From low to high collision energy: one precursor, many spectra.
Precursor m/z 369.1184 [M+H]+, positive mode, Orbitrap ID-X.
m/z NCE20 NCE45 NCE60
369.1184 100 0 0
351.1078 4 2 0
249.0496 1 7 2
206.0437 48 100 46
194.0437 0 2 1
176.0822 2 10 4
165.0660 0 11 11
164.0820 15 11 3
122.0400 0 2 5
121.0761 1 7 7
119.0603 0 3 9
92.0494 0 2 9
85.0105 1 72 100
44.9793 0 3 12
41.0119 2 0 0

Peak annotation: 206.0437 C11H9FNS+; 164.0820 C8H10N3O+. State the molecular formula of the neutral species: C19H17FN4OS. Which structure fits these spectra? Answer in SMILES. O=C(NCCc1csc(-c2ccc(F)cc2)n1)c1cc2c(nn1)CCC2.
